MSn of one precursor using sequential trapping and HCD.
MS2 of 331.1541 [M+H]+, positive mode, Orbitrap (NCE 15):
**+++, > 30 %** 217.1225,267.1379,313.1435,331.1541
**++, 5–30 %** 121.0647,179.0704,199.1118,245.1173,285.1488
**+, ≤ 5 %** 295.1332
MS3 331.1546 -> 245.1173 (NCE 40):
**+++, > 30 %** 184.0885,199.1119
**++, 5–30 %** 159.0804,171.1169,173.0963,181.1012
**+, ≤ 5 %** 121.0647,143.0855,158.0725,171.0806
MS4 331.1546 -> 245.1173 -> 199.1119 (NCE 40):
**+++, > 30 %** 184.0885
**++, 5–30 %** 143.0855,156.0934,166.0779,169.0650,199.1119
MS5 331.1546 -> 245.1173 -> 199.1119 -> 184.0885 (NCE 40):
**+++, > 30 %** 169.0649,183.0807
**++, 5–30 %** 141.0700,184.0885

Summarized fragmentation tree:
C19H23O5+ -(C4H6O2)-> C15H17O3+ -(CH2O2)-> C14H15O+ -(CH3)-> C13H12O+
1. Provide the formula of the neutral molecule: C19H22O5
2. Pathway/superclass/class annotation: Terpenoids > Diterpenoids > Colensane and Clerodane diterpenoids
3. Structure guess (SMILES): CC1=CC(=O)CC2C1(O)CCC(C)C21CC(c2ccoc2)OC1=O
4. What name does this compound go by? 5'-(furan-3-yl)-4a-hydroxy-4,7-dimethylspiro[5,6,7,8a-tetrahydro-1H-naphthalene-8,3'-oxolane]-2,2'-dione
5. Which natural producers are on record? Croton schiedeanus
